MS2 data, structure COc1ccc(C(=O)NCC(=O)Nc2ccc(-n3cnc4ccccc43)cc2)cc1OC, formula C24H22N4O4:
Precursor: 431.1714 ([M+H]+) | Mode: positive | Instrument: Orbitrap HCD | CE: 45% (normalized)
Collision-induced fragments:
strong (>30%): 165.055 210.103 415.140
medium (5-30%): 209.095 222.103 236.082 387.145 431.171
